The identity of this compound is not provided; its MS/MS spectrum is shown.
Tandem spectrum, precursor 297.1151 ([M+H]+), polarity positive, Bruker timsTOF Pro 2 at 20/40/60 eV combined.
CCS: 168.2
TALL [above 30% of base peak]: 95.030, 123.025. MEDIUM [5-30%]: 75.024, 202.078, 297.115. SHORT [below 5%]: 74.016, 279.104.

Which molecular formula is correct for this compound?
C16H13FN4O
Best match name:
4-fluoro-N-[3-methyl-1-(pyridin-2-yl)-1H-pyrazol-5-yl]benzamide
Candidate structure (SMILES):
Cc1cc(NC(=O)c2ccc(F)cc2)n(-c2ccccn2)n1
